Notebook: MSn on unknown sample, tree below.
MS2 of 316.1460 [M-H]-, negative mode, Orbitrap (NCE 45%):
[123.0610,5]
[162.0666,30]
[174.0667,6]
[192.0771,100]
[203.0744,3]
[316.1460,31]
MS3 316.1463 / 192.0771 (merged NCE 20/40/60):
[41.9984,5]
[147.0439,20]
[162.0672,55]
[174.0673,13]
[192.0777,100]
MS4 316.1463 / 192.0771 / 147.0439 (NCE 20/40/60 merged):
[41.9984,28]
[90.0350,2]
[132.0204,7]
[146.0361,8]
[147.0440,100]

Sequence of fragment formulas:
C17H19FN3O2-, minus C8H9F gives C9H10N3O2-, minus C2H5O gives C7H5N3O-
{"formula": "C17H20FN3O2", "smiles": "Cc1cc(C(=O)Nc2cc(C3CCOCC3)[nH]n2)cc(C)c1F"}
